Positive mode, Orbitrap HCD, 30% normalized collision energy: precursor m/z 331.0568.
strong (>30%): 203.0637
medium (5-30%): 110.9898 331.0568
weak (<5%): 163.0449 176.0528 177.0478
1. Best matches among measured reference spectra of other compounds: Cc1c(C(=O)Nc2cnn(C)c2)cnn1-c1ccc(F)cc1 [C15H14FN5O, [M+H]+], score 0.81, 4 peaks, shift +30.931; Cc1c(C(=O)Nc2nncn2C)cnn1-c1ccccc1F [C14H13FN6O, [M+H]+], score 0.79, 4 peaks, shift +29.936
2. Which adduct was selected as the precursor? [M+H]+
3. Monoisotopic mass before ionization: 330.0497
4. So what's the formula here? C16H14N2O2S2
5. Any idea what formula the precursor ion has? C16H15N2O2S2+
6. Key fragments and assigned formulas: 203.0637 C11H11N2S+, 110.9898 C5H3OS+
7. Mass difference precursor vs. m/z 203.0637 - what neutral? C5H4O2S
8. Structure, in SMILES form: Cc1cccc2sc(N3CC(OC(=O)c4ccsc4)C3)nc12
